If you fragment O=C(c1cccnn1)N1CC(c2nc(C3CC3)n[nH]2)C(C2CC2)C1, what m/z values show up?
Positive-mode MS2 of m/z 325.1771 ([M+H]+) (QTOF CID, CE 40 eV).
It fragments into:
> 30 %:
190.1343
5–30 %:
107.0245; 110.0718; 122.0719; 136.0512; 136.0764; 136.0877; 148.0875; 160.0875; 174.1027; 202.1341
CCS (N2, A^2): 176.1
